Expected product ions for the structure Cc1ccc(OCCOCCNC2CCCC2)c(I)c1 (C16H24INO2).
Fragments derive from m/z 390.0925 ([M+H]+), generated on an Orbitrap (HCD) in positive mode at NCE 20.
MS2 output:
# s (30-100%)
390.0925 [C16H25INO2+] 112.1115 [C7H14N+]
# m (5-30%)
322.0292 [C11H17INO2+] 44.0492 [C2H6N+]
